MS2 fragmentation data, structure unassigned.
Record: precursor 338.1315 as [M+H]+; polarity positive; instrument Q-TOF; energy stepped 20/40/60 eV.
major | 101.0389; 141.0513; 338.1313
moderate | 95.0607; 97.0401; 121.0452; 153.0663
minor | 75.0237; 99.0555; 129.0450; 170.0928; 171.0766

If [M+H]+ is correct, the neutral compound is 338.1315 - 1.0073 = 337.1242 Da.
61 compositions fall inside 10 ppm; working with C16H17F2N3O3 (+1.3 ppm; RDBE 9).
Top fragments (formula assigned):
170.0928 C7H12N3O2+, loss of C9H6F2O
153.0663 C7H9N2O2+, loss of C9H9F2NO
141.0513 C8H7F2+, loss of C8H11N3O3
121.0452 C8H6F+, loss of C8H12FN3O3
101.0389 C8H5+, loss of C8H13F2N3O3
97.0401 C4H5N2O+, loss of C12H13F2NO2
95.0607 C5H7N2+, loss of C11H11F2NO3
Matched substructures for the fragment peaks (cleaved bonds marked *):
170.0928 *N1CC(OCc2nc(C)no2)C1
153.0663 *CC(C*)OCc1nc(C)no1
141.0513 *C(C)c1c(F)cccc1F
97.0401 *Cc1nc(C)no1
Formula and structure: C16H17F2N3O3; Cc1noc(COC2CN(C(=O)C(C)c3c(F)cccc3F)C2)n1
